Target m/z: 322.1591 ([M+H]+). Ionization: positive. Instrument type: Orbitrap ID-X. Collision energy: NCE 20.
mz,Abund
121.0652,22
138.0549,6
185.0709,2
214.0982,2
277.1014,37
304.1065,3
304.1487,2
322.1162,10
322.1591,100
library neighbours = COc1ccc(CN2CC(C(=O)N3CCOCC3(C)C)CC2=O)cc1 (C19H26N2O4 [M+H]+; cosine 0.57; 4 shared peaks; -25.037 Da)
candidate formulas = C13H24FN3O3S (-1.3 ppm), C16H23N3O2S (+2.3 ppm), C13H21F6NO (-2.8 ppm), C15H28ClNO2S (-3.4 ppm); 16 CHNOPSFCl formulas within 5 ppm
formula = C16H23N3O2S
neutral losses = C2H7N (dimethylamine or ethylamine) to 277.1014
smiles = Cc1ccc2c(c1)NC(=O)C(CC(=O)NCCCN(C)C)S2
